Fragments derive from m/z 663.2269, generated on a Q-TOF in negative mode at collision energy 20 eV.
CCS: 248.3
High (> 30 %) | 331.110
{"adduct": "[2M-H]-", "neutral_mass": "332.1172", "formula": "C17H17FN2O4"}
